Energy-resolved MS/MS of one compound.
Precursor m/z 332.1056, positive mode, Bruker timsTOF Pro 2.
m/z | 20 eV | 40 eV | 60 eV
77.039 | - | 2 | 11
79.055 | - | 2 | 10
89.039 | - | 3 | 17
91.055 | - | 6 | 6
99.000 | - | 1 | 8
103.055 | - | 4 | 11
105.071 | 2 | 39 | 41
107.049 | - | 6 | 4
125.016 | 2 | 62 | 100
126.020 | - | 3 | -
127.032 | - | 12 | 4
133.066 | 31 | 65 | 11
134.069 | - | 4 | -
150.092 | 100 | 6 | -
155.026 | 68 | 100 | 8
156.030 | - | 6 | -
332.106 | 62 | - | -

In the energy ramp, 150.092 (C9H12NO+) starts as the base peak and 125.016 (C7H6Cl+) ends as it.
Precursor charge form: [M+H]+
Molecular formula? C18H18ClNO3
Putative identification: 2-(5-chloro-2-methoxyphenyl)-N-(3,4-dihydro-2H-1-benzopyran-3-yl)acetamide
Any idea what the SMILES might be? COc1ccc(Cl)cc1CC(=O)NC1COc2ccccc2C1
